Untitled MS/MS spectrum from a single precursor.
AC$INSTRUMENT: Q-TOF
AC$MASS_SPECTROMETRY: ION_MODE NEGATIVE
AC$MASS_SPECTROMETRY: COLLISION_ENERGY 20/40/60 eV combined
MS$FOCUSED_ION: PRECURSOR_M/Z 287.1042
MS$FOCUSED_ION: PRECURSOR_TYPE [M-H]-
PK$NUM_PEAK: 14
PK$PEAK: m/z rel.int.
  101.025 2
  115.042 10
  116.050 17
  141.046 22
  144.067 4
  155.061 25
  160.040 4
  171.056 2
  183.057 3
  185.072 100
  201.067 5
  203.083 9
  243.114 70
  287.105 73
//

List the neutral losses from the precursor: CO2 (carbon dioxide) to 243.114
Formula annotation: C15H16N2O4
Resolved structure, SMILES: C1(CC(=O)O)COCCN1C(=O)c1cccc2[nH]ccc12
What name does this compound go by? 2-[4-(1H-indole-4-carbonyl)morpholin-3-yl]acetic acid
